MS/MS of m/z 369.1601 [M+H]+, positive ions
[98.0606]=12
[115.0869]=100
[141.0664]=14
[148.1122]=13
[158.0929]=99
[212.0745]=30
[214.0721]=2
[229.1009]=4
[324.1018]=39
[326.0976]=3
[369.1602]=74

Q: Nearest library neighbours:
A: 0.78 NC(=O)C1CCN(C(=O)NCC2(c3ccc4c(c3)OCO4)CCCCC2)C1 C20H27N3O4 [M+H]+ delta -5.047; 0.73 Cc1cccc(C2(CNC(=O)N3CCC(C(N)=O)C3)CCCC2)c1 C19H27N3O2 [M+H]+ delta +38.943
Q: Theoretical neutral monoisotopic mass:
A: 368.1518
Q: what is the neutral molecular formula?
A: C16H24N4O4S
Q: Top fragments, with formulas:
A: 324.1018 C14H18N3O4S+; 158.0929 C6H12N3O2+; 115.0869 C5H11N2O+
Q: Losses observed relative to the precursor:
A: C2H7N (dimethylamine or ethylamine) to 324.1018
Q: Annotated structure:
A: CC(NC(=O)NCC1CCC(=O)N1)c1ccc(S(=O)(=O)N(C)C)cc1
Q: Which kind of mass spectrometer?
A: Bruker timsTOF Pro 2
Q: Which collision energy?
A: 20 eV
Q: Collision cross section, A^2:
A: 176.1
